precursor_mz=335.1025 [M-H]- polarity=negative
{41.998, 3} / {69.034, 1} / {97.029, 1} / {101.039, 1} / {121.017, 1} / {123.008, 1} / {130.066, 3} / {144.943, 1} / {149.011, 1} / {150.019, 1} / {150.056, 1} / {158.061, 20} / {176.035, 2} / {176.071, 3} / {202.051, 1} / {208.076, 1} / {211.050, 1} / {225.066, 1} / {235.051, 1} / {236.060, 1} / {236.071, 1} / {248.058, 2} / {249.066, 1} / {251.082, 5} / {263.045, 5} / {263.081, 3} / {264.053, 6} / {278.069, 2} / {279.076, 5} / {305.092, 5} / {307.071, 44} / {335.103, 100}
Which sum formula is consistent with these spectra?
C19H16N2O4
Give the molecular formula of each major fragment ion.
307.071 C17H11N2O4-, 264.053 C15H8N2O3-, 158.061 C10H8NO-
What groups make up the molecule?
amide, benzene ring, pyridine
Proposed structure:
Cn1cc(C(=O)Nc2ccc3c(c2)OCCO3)c2ccccc2c1=O
Which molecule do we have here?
CeMMEC1
Which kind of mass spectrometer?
Orbitrap ID-X
Which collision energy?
stepped or merged NCE 20/30/60
